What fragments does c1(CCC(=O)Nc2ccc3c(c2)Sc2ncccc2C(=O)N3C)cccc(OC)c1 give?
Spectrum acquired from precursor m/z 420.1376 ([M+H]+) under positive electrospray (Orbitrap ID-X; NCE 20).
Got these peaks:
420.1374,0.90
387.1586,0.05
258.0695,1.00
225.0898,0.09
165.1018,0.08
163.0748,0.04
149.0227,0.06
135.0799,0.08
85.1008,0.05
71.0851,0.08
